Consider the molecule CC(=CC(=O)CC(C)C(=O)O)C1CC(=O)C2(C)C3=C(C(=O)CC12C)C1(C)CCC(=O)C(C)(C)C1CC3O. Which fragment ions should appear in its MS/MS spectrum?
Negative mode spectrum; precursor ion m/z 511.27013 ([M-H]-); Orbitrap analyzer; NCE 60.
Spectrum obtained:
149.05991: 100
147.08061: 27
97.06516: 18
285.18512: 15
285.14859: 14
301.17975: 13
119.08585: 11
313.14346: 11
283.16931: 10
201.12749: 9
187.11169: 9
419.22192: 8
247.13275: 8
287.16440: 6
73.02879: 6
405.20599: 6
